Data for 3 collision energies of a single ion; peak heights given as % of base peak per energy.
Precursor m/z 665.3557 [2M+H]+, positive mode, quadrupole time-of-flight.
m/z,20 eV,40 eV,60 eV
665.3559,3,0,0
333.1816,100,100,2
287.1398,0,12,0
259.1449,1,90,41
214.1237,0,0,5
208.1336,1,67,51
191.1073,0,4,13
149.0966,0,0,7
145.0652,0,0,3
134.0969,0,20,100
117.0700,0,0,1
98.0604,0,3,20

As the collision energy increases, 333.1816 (C18H25N2O4+) gives way to 134.0969 (C9H12N+) as the dominant ion.
Major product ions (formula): 333.1816 C18H25N2O4+; 287.1398 C16H19N2O3+; 259.1449 C15H19N2O2+; 208.1336 C12H18NO2+; 191.1073 C12H15O2+; 134.0969 C9H12N+; 98.0604 C5H8NO+. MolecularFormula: C18H24N2O4. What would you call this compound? ethyl 3-(4-methylphenyl)-2-{[(2R)-6-oxopiperidin-2-yl]formamido}propanoate. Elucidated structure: CCOC(=O)C(Cc1ccc(C)cc1)NC(=O)C1CCCC(=O)N1.
